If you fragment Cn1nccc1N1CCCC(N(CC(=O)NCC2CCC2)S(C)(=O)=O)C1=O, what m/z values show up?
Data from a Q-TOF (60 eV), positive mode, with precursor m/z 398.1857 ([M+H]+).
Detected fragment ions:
high (30-100%) at m/z 165.1140 [C8H13N4+]; 150.1034 [C8H12N3+]; 193.1094 [C9H13N4O+]; 177.1141 [C9H13N4+].
mid (5-30%) at m/z 110.0722 [C5H8N3+]; 205.1090 [C10H13N4O+]; 207.1248 [C10H15N4O+]; 82.0665 [C5H8N+]; 99.0563; 148.0877 [C8H10N3+]; 136.0879 [C7H10N3+]; 179.1062.
